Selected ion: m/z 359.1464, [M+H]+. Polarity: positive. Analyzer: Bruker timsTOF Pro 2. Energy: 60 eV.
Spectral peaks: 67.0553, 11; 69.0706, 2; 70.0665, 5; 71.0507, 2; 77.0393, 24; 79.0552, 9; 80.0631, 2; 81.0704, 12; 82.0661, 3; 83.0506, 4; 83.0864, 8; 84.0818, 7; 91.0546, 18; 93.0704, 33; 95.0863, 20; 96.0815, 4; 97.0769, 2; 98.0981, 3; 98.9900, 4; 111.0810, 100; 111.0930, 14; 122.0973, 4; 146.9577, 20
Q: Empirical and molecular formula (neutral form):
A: C16H26N2O3S2
Q: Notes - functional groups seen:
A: tertiary amine; sulfonamide; piperidine; thiophene
Q: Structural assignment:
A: C1CC(NS(=O)(=O)c2cccs2)CCN1CC1CCOC(C)C1
